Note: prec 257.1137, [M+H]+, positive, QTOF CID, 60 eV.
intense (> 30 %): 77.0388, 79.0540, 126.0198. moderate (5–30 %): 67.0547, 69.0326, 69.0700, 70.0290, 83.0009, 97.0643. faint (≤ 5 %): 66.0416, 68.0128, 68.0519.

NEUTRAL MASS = 256.1059
PRECURSOR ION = C11H17N2O5+
FRAGMENTS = 126.0198 C5H4NO3+; 79.0540 C6H7+; 77.0388 C6H5+
FORMULA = C11H16N2O5
RDBE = 5
SMILES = COc1cc(C(=O)NC2(CCO)CCOC2)on1
NAME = N-[3-(2-hydroxyethyl)oxolan-3-yl]-3-methoxy-1,2-oxazole-5-carboxamide
